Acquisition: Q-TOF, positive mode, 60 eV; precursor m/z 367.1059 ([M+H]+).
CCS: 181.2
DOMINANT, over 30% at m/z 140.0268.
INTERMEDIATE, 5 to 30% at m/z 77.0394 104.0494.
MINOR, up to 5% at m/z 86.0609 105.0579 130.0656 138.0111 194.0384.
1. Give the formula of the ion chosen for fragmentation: C17H20ClN2O5+
2. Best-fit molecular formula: C17H19ClN2O5
3. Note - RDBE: 9
4. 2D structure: O=C(O)CC1CN(C(=O)C2CC(=O)N(c3ccccc3Cl)C2)CCO1
